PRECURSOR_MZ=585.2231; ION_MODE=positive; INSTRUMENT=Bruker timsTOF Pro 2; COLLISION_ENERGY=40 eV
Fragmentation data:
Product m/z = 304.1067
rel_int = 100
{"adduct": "[2M+Na]+", "formula": "C16H15N3O2", "precursor_ion": "C32H30N6NaO4+"}
